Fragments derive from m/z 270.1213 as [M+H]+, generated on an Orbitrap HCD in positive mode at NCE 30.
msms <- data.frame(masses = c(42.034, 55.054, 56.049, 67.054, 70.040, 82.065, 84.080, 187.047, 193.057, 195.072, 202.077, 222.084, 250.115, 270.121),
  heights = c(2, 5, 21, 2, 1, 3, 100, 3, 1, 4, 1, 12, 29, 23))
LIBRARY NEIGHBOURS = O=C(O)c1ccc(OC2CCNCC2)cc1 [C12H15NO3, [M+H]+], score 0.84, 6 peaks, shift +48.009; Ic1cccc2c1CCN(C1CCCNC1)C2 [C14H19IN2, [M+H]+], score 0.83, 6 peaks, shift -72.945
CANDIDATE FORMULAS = C13H14F3N3 (+0.2 ppm), C11H11N9 (+1.0 ppm), C8H12FN9O (-3.2 ppm), C10H15F4N3O (-4.1 ppm), C10H21ClFN3S (+4.3 ppm); 9 CHNOPSFCl formulas within 5 ppm
FORMULA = C13H14F3N3
FRAGMENTS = 250.115 C13H14F2N3+; 84.080 C5H10N+; 56.049 C3H6N+
DIAGNOSTIC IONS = 84.080 = tetrahydropyridinium (piperidine type)
RDBE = 7
GROUPS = secondary amine; benzene ring; piperidine; imidazole; trifluoromethyl
SMILES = FC(F)(F)c1nc2ccccc2n1C1CCNCC1
